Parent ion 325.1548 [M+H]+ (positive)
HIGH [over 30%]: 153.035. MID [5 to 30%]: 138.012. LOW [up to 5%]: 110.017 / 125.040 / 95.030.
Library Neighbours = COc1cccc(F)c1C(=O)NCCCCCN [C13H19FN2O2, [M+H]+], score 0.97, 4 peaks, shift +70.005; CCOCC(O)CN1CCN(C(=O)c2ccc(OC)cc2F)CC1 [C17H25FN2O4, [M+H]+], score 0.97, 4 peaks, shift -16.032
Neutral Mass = 324.1485
Formula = C16H21FN2O4
Fragments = 153.035 C8H6FO2+; 138.012 C7H3FO2+
Smiles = CNC(=O)CC1(O)CCCN(C(=O)c2c(F)cccc2OC)C1
Instrument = Bruker timsTOF Pro 2
Collision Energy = 40 eV
Ccs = 169.0
